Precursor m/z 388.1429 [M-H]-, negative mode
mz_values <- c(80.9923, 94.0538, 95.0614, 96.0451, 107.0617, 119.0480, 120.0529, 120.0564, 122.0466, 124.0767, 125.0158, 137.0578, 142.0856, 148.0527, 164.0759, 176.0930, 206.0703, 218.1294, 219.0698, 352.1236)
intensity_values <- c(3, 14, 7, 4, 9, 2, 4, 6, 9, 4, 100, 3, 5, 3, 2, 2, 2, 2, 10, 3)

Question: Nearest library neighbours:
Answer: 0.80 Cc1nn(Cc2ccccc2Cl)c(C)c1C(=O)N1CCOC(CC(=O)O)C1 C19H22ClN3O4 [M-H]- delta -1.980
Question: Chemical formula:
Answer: C20H24ClN3O3
Question: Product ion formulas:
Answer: 142.0856 C7H12NO2-, 125.0158 C7H6Cl-, 124.0767 C7H10NO-, 120.0564 C6H6N3-, 107.0617 C6H7N2-, 96.0451 C5H6NO-, 95.0614 C5H7N2-, 94.0538 C5H6N2-
Question: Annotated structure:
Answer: C1CC(C(=O)O)CCC1NC(=O)c1c(C)nn(Cc2ccccc2Cl)c1C
Question: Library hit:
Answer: 4-{1-[(2-chlorophenyl)methyl]-3,5-dimethyl-1H-pyrazole-4-amido}cyclohexane-1-carboxylic acid
Question: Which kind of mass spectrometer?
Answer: Bruker timsTOF Pro 2
Question: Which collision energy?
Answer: 60 eV
Question: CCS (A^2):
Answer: 191.6
